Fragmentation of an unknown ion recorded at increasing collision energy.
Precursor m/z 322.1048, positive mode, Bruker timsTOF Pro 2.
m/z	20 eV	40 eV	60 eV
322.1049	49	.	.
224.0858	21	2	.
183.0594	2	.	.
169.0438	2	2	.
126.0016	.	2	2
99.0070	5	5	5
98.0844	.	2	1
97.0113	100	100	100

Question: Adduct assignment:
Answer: [M+H]+
Question: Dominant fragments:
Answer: 224.0858 C10H14N3OS+, 97.0113 C5H5S+
Question: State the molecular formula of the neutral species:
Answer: C15H19N3OS2
Question: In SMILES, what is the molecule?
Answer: Cc1nc(C(=O)N2CCCN(Cc3cccs3)CC2)cs1
